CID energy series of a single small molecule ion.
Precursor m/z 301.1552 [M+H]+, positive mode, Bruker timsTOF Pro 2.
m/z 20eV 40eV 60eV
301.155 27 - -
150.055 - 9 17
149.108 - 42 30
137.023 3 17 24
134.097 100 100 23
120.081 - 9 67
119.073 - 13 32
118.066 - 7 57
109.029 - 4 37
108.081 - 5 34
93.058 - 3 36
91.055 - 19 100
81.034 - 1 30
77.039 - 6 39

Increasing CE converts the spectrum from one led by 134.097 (C9H12N+) to one led by 91.055 (C7H7+).
{"fragments": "150.055 C8H8NO2+, 149.108 C9H13N2+, 137.023 C7H5O3+, 134.097 C9H12N+, 120.081 C8H10N+, 119.073 C8H9N+, 118.066 C8H8N+, 109.029 C6H5O2+", "formula": "C17H20N2O3", "smiles": "CN(Cc1cccc(N(C)C)c1)C(=O)c1cc(O)cc(O)c1"}
